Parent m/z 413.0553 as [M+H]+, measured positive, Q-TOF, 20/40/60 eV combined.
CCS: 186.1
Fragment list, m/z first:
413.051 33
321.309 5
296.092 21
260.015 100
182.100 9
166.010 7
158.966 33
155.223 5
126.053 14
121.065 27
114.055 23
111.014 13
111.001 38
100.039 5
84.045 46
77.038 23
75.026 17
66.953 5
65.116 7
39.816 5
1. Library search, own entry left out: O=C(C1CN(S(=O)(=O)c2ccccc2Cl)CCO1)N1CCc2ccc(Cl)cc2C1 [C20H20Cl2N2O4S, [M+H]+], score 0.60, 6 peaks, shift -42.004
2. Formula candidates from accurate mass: C15H16ClF3N2O4S (+2.1 ppm), C19H19ClFO3PS (+3.7 ppm), C12H14F2N4O8S (-4.9 ppm); 283 CHNOPSFCl formulas within 10 ppm
3. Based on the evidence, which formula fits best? C15H16ClF3N2O4S
4. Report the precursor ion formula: C15H17ClF3N2O4S+
5. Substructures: amide, sulfonamide, benzene ring, morpholine, trifluoromethyl, aryl chloride
6. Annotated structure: O=C(NC1(C(F)(F)F)CC1)C1CN(S(=O)(=O)c2ccccc2Cl)CCO1
